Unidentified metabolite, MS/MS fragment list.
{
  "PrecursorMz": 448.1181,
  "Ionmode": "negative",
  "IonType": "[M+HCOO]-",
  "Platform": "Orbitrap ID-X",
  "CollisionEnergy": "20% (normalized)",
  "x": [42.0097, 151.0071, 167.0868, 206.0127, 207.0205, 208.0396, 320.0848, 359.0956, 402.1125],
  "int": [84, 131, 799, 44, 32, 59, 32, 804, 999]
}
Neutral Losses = CH2O2 (formic acid from the adduct) to 402.1125
Formula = C22H18ClN5O
Rdbe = 16
Smiles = c1ccccc1C(C(=O)NCc1nnnn1-c1ccc(Cl)cc1)c1ccccc1
